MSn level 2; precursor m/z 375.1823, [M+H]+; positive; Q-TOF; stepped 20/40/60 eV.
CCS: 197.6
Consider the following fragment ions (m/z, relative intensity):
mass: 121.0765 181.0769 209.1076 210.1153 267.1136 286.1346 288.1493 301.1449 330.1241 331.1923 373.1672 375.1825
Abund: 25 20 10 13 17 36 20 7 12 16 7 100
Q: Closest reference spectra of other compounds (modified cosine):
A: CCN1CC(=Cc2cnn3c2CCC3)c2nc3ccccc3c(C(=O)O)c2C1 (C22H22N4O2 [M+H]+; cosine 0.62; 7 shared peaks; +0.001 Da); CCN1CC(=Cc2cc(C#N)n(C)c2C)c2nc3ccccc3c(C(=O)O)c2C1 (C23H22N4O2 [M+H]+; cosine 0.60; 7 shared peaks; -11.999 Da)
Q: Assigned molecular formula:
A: C22H22N4O2
Q: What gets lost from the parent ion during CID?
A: CO2 (carbon dioxide) to 331.1923; C2H7N (dimethylamine or ethylamine) to 330.1241
Q: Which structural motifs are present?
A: carboxylic acid; tertiary amine; benzene ring; pyridine; pyrazole
Q: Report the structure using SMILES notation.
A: CCN1CC(=Cc2cc3n(n2)CCC3)c2nc3ccccc3c(C(=O)O)c2C1
